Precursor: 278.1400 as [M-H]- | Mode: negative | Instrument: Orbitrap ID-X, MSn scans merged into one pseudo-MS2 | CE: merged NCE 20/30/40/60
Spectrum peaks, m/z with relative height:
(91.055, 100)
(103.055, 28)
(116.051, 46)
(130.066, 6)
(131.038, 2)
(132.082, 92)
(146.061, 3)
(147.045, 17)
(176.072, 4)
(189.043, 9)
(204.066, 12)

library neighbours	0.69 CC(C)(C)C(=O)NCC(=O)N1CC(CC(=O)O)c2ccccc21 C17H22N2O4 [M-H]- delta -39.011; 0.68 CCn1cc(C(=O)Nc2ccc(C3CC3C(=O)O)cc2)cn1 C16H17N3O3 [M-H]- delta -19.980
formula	C15H21NO4
rdbe	6
class	Organic acids and derivatives / Carboxylic acids and derivatives
groups	carboxylic acid, carbamate, benzene ring
smiles	CN(C(=O)OC(C)(C)C)C(Cc1ccccc1)C(=O)O
name	Boc-N-Me-Phe-OH
